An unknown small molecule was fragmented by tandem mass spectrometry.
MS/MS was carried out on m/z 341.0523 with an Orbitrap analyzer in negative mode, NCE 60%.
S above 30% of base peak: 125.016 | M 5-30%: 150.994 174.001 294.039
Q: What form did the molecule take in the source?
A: [M-H]-
Q: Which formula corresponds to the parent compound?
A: C18H15ClN2OS
Q: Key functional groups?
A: amide, benzene ring, thiazole, aryl chloride
Q: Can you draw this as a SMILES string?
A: c1(C)nc(-c2cccc(NC(=O)Cc3ccc(Cl)cc3)c2)cs1
Q: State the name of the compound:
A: 2-(4-chlorophenyl)-N-[3-(2-methyl-1,3-thiazol-4-yl)phenyl]acetamide
